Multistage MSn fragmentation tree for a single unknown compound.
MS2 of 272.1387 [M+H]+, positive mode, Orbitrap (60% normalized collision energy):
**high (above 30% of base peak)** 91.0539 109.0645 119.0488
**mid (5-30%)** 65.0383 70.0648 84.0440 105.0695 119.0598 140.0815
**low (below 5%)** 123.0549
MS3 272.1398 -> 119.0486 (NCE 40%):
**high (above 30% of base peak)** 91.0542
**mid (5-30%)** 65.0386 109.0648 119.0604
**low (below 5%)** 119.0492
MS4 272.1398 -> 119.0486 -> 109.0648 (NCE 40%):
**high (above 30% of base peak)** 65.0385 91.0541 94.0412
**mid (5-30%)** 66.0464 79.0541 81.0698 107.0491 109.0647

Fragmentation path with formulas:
C15H18N3O2+ -(C7H11N3O)-> C8H7O+
Formula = C15H17N3O2
Smiles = Cc1ccc(C(=O)N2CCC(c3cc(O)[nH]n3)C2)cc1
